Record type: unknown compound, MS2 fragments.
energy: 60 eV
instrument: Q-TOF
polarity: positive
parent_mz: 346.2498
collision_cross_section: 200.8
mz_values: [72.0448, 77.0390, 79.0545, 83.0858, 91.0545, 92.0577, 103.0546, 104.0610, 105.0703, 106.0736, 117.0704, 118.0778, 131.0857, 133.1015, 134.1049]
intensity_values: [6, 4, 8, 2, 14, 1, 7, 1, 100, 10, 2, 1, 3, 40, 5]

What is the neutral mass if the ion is [M+H]+? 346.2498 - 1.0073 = 345.2425 Da.
Formula: C20H31N3O2, +2.6 ppm, RDBE 7 (one of 14 candidates at 10 ppm).
MS2 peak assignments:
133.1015 C10H13+, loss of C10H19N3O2
105.0703 C8H9+, loss of C12H23N3O2
103.0546 C8H7+, loss of C12H25N3O2
91.0545 C7H7+, loss of C13H25N3O2; benzyl/tropylium
79.0545 C6H7+, loss of C14H25N3O2
Annotated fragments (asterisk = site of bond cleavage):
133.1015 *C(C)c1ccc(CC)cc1
105.0703 *c1ccc(CC)cc1
103.0546 *c1ccc(CC)cc1
91.0545 *Cc1ccc(*)cc1
The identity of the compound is c1(C(C)NC(=O)CCNC(=O)NC2CCCCC2)ccc(CC)cc1, formula C20H31N3O2.
